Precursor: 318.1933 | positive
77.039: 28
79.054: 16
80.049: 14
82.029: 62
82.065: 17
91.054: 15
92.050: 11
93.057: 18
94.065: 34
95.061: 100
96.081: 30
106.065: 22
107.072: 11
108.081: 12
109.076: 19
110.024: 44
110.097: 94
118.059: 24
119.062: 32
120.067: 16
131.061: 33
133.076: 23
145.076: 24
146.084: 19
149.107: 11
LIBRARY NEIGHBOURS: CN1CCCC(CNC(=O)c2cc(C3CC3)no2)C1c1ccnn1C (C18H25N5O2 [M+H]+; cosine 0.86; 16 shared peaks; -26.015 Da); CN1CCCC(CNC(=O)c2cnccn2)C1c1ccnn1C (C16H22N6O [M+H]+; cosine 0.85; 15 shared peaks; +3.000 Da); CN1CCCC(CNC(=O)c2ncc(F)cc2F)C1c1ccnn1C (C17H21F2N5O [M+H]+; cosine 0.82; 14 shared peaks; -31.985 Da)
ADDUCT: [M+K]+
NEUTRAL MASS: 279.2311
CANDIDATE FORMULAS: C9H26FN9 (+2.2 ppm), C16H29N3O (-3.3 ppm), C13H30FN3O2 (-7.4 ppm)
FORMULA: C16H29N3O
PRECURSOR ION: C16H29KN3O+
GROUPS: amide; secondary amine; tertiary amine; piperidine
SMILES: CNC(=O)CN1CCC(NC2CCC3CCC2C3)CC1
NAME: 2-[4-({bicyclo[3.2.1]octan-2-yl}amino)piperidin-1-yl]-N-methylacetamide
INSTRUMENT: Bruker timsTOF Pro 2
COLLISION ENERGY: 60 eV
CCS: 178.9
